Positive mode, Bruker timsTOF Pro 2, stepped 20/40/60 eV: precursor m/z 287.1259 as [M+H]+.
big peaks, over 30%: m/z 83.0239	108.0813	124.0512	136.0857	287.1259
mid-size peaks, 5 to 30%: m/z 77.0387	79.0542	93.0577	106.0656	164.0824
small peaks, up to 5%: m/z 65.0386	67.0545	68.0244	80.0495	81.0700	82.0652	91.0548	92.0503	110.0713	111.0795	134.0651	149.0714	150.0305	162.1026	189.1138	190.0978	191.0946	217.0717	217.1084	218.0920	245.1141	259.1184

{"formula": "C13H14N6O2", "fragments": "136.0857 C7H10N3+, 124.0512 C5H6N3O+, 83.0239 C3H3N2O+", "smiles": "Cc1nc(-c2noc(C3CCc4nnn(C)c4C3)n2)co1"}
